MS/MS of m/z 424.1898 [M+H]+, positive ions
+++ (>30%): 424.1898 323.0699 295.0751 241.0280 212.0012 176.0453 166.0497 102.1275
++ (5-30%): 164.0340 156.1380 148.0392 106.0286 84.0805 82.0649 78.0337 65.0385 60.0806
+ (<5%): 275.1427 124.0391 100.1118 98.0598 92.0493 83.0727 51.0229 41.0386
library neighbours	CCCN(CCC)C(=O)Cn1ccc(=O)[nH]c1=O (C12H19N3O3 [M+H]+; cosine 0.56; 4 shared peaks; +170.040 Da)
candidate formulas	C20H29N3O5S (-0.6 ppm), C26H27F2NS (-1.7 ppm), C20H26F5NO3 (-1.8 ppm), C13H29N9O3S2 (-2.3 ppm), C11H29ClF2N9O2P (-3.1 ppm); 67 CHNOPSFCl formulas within 5 ppm
formula	C20H29N3O5S
fragments	323.0699 C14H15N2O5S+, 295.0751 C13H15N2O4S+, 241.0280 C9H9N2O4S+, 212.0012 C8H6NO4S+, 102.1275 C6H16N+, 84.0805 C5H10N+, 82.0649 C5H8N+, 65.0385 C5H5+
diagnostic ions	84.0805 = tetrahydropyridinium (piperidine type)
rdbe	8
smiles	CCCN(CCC)C(=O)C1CCN(S(=O)(=O)c2ccc3c(c2)NC(=O)CO3)CC1
instrument	Orbitrap ID-X, MSn scans merged into one pseudo-MS2
collision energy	stepped or merged NCE 20/30/40/60
